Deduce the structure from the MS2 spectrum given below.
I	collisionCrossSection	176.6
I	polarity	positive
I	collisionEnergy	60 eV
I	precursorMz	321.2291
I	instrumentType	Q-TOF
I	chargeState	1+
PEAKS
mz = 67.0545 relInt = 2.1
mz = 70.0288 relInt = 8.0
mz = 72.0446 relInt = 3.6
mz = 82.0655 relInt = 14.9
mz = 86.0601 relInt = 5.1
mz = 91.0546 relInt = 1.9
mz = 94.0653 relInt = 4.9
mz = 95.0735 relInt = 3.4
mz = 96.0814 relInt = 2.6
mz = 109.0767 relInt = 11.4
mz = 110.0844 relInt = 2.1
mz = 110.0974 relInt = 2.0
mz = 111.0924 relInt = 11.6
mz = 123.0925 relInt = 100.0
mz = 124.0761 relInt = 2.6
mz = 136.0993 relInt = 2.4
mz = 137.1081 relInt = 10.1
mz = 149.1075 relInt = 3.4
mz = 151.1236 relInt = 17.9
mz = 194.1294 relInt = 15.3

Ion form [M+H]+; neutral M computed as 321.2291 - 1.0073 = 320.2218.
We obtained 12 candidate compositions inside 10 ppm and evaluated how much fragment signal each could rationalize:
C10H28N10S -0.3 ppm, 81%
C17H28N4O2 +1.9 ppm, 99%
C10H25FN10O +6.7 ppm, 90%
C12H26F2N8 -9.4 ppm, 81%
C15H27F3N4 +9.5 ppm, 88%
With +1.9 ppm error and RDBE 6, C17H28N4O2 fits the fragments better than the alternatives.
Top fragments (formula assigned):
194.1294 C10H16N3O+, loss of C7H13NO
151.1236 C9H15N2+, loss of C8H14N2O2
123.0925 C7H11N2+, loss of C10H18N2O2
111.0924 C6H11N2+, loss of C11H18N2O2
82.0655 C5H8N+, loss of C12H21N3O2
Hence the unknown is Cc1nn(C)c(C)c1CCCNC(=O)N1CCOCC1C1CC1, corresponding to C17H28N4O2.
